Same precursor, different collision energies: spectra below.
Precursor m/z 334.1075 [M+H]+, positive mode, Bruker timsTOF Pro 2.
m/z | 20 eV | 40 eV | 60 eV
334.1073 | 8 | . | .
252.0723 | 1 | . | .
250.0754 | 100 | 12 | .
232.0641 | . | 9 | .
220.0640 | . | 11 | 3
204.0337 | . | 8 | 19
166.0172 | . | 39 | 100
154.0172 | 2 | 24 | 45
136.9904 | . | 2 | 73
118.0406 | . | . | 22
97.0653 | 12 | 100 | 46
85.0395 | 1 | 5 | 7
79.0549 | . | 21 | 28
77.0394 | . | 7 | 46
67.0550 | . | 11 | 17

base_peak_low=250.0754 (C12H13ClN3O+); base_peak_high=166.0172 (C7H5ClN3+)
fragments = 250.0754 C12H13ClN3O+, 220.0640 C11H11ClN3+, 204.0337 C10H7ClN3+, 166.0172 C7H5ClN3+, 154.0172 C6H5ClN3+, 136.9904 C6H2ClN2+, 118.0406 C6H4N3+, 97.0653 C6H9O+
formula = C15H16ClN5O2
smiles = Cc1noc(C(Nc2ncc(C#N)cc2Cl)C2CCOCC2)n1
